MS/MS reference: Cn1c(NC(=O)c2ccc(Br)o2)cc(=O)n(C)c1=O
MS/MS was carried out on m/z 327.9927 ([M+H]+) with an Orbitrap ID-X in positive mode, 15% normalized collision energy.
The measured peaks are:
182.0559: 26 "C7H8N3O3+", 200.0663: 100, 248.0664: 23 "C11H10N3O4+", 327.9923: 8 "C11H11BrN3O4+"
